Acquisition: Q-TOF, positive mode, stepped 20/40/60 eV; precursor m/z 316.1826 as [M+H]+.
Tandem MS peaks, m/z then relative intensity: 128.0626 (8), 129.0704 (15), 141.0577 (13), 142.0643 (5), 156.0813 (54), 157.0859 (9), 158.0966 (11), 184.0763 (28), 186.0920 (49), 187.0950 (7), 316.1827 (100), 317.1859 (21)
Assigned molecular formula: C18H22FN3O. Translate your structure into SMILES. Cc1ccc2cc(C(=O)N3CCNCC(C)(F)C3)c(C)nc2c1.
